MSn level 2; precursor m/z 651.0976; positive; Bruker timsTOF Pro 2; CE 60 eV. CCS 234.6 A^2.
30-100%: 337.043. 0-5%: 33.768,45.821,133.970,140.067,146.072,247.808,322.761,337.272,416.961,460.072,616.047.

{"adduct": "[2M+Na]+", "formula": "C13H12F2N2O3S"}
